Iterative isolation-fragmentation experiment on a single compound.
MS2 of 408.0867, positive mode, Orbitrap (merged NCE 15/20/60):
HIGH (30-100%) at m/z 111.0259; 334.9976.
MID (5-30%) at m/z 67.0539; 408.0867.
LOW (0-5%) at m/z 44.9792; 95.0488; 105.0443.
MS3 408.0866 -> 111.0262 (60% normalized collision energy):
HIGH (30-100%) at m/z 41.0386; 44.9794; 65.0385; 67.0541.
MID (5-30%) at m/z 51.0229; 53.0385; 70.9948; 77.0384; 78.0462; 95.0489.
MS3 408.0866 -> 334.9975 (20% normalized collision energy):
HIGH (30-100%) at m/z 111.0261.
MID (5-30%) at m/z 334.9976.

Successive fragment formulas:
C18H22N3O2S3+ -(C12H15N3O2S2)-> C6H7S+
C18H22N3O2S3+ -(C4H11N)-> C14H11N2O2S3+
Fragmented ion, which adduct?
[M+H]+
So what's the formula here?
C18H21N3O2S3
Report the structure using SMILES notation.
CCN(CC)C(=O)CSc1nc2ccsc2c(=O)n1CCc1cccs1
